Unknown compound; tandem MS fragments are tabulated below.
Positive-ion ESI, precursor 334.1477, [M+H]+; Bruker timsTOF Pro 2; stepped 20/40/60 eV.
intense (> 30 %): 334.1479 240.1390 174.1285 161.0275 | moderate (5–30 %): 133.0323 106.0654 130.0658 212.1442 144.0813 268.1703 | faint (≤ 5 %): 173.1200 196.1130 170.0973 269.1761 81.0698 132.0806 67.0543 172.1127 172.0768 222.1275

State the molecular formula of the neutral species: C18H23NO3S. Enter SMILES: O=C(CC1CCS(=O)(=O)C1)N1CC2(CCCC2)c2ccccc21.
